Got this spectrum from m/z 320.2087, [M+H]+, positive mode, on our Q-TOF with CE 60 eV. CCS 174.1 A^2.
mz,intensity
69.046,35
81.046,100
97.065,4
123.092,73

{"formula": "C16H25N5O2", "smiles": "Cc1noc(C(NC(C)CCn2cccn2)C2CCOCC2)n1"}
